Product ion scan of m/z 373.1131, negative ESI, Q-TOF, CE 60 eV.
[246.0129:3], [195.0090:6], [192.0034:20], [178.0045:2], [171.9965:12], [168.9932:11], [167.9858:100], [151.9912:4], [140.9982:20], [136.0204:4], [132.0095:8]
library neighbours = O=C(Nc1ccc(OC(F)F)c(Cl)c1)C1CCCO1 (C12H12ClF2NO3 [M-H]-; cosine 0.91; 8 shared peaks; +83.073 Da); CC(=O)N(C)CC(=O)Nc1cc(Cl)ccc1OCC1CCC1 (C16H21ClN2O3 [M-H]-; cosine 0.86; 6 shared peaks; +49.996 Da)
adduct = [M-H]-
neutral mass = 374.1209
candidate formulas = C17H21ClF2N2O3 (-1.3 ppm), C14H24F2O7S (-1.9 ppm), C11H19N8O5P (-3.3 ppm), C15H23ClN4O3S (+6.5 ppm); 117 CHNOPSFCl formulas within 10 ppm
formula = C17H21ClF2N2O3
smiles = O=C(Nc1ccc(OC(F)F)c(Cl)c1)C1COCCN1CC1CCC1
